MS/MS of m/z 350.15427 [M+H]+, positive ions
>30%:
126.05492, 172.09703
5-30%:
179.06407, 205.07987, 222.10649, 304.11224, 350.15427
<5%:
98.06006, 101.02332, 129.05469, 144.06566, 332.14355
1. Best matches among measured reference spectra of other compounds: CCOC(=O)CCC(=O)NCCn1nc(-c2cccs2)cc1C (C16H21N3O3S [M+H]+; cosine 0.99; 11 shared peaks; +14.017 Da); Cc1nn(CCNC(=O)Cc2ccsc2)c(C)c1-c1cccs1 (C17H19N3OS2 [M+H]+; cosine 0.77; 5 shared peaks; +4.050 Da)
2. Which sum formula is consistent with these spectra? C17H23N3O3S
3. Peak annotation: 304.11224 C15H18N3O2S+; 222.10649 C11H16N3S+; 205.07987 C11H13N2S+; 179.06407 C9H11N2S+; 172.09703 C8H14NO3+; 126.05492 C6H8NO2+; 101.02332 C4H5O3+; 98.06006 C5H8NO+
4. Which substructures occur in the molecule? ester; amide; thiophene; pyrazole
5. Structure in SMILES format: CCOC(=O)CCC(=O)NCCn1nc(C)c(-c2ccsc2)c1C
6. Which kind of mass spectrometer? Orbitrap ID-X
7. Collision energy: 30% (normalized)
